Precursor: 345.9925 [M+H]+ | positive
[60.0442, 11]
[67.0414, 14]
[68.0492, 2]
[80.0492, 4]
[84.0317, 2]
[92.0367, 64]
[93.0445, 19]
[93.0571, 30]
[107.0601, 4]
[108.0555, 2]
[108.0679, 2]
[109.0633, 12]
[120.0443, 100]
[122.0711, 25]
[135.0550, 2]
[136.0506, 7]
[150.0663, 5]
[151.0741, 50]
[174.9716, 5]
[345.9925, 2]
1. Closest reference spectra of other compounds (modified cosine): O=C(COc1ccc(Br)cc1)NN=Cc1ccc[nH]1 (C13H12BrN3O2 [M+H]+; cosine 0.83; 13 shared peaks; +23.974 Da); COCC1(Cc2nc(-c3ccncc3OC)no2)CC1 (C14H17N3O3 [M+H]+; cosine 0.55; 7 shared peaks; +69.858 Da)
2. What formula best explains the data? C13H10Cl3N3O2
3. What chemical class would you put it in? Phenol ethers
4. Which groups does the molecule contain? amide, benzene ring, aryl chloride
5. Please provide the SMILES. O=C(COc1c(Cl)cc(Cl)cc1Cl)NN=Cc1ccc[nH]1
6. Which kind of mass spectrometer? Orbitrap ID-X
7. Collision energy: 30% (normalized)
